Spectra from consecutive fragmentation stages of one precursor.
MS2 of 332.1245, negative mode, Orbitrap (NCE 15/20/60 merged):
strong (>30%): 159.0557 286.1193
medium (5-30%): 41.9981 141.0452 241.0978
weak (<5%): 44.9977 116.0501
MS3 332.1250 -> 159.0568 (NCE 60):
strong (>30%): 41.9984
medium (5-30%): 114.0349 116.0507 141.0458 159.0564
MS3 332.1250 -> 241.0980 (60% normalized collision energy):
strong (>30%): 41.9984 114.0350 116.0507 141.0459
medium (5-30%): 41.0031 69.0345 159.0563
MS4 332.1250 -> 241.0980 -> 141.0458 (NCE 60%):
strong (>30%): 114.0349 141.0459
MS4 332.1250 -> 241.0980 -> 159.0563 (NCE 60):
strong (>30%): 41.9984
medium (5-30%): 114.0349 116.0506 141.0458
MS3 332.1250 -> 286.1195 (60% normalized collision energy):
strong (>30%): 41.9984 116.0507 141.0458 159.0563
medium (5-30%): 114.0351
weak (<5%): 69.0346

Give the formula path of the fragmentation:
C16H18N3O5- -(C7H11NO4)-> C9H7N2O-
C16H18N3O5- -(C2H5NO3)-> C14H13N2O2- -(C5H8O2)-> C9H5N2-
C16H18N3O5- -(C2H5NO3)-> C14H13N2O2- -(C5H6O)-> C9H7N2O-
C16H18N3O5- -(CH2O2)-> C15H16N3O3-
adduct: [M+HCOO]-
formula: C15H17N3O3
smiles: NC(=O)C1(O)CCN(C(=O)c2cccc3cc[nH]c23)CC1
name: 4-hydroxy-1-(1H-indole-7-carbonyl)piperidine-4-carboxamide
